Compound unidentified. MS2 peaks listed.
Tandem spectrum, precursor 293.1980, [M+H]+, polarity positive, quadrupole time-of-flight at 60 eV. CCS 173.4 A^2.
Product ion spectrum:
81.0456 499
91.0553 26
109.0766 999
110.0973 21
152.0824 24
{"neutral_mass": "292.1899", "precursor_ion": "C15H25N4O2+", "fragments": "109.0766 C6H9N2+; 81.0456 C4H5N2+", "formula": "C15H24N4O2", "smiles": "CCn1ccnc1CNC(=O)N1CC(C)(C)C2COCC21"}
